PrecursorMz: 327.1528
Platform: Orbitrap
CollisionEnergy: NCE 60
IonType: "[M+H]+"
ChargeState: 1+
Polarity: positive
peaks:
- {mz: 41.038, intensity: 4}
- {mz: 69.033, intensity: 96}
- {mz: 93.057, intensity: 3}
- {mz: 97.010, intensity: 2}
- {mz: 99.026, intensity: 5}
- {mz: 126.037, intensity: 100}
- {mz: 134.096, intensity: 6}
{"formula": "C19H22N2OS", "smiles": "O=C(NCC(c1ccsc1)N1CCc2ccccc2C1)C1CC1"}
